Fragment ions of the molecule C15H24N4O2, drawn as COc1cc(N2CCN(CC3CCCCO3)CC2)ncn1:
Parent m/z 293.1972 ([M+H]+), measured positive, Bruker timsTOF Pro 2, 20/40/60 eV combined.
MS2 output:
S above 30% of base peak:
293.1983 [C15H25N4O2+] 152.0828 [C7H10N3O+]
M 5-30%:
111.0559 [C5H7N2O+] 178.0984 [C9H12N3O+] 137.0717 [C7H9N2O+] 109.0767 [C6H9N2+]
W below 5%:
142.1235 [C8H16NO+]
